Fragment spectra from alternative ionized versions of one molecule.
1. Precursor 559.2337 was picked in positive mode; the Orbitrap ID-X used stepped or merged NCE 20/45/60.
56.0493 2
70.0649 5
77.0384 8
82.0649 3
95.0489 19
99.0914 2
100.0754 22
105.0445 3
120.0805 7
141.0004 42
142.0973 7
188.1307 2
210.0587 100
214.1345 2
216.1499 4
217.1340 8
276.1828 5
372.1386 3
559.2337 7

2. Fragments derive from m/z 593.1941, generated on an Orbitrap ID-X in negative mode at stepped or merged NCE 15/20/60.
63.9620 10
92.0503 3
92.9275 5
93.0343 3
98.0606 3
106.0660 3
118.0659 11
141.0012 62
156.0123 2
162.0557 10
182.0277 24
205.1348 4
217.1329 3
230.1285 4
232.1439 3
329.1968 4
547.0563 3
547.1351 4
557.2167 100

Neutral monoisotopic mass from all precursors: 558.2264 from 559.2337 as [M+H]+; 558.2247 from 593.1941 as [M+Cl]-.
{"formula": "C26H34N6O6S", "fragments": "from the [M+H]+ precursor, 217.1340 C13H17N2O+, 210.0587 C10H12NO2S+, 141.0004 C6H5O2S+, 100.0754 C5H10NO+, 77.0384 C6H5+", "smiles": "c1(CC(NC(=O)C2CCCN2S(=O)(=O)c2ccccc2)C(=O)O)ccc(NC(=O)CCCCN=C(N)N)cc1"}
